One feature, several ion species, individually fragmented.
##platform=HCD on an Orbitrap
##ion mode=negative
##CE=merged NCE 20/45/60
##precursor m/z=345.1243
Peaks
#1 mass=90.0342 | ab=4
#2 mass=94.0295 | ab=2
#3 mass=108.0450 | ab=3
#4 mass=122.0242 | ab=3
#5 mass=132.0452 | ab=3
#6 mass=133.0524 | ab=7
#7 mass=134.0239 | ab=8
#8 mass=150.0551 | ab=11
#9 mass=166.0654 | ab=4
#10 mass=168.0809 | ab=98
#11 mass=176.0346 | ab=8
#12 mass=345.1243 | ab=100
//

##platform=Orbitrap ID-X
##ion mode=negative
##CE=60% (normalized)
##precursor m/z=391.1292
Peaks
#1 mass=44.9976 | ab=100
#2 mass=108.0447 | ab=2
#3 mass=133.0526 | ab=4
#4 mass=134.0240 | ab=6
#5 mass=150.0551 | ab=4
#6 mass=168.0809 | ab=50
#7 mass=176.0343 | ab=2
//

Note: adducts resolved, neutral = 346.1316 from 345.1243 as [M-H]-, 346.1310 from 391.1292 as [M+HCOO]-.
formula	C21H18N2O3
fragments	from the [M+HCOO]- precursor, 168.0809 C12H10N-, 150.0551 C8H8NO2-, 134.0240 C7H4NO2-, 133.0526 C8H7NO-, 44.9976 CHO2-
smiles	CC(=O)Nc1cccc(OC(=O)N(c2ccccc2)c2ccccc2)c1
name	3-(acetylamino)phenyl diphenylcarbamate
